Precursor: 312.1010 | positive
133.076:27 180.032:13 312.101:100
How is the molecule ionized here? [M+H]+. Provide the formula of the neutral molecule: C16H14ClN5. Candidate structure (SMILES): Clc1ccc2ncnc(N3C4CCC3c3cn[nH]c3C4)c2c1. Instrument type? Orbitrap ID-X. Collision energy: NCE 20.
